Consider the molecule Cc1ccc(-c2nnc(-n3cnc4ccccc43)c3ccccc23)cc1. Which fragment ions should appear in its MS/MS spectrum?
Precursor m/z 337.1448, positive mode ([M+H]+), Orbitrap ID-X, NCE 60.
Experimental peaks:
91.0540 100 C7H7+
219.0917 47 C15H11N2+
119.0602 15 C7H7N2+
109.0646 14
65.0384 11
337.1447 5 C22H17N4+
230.0714 3 C15H8N3+
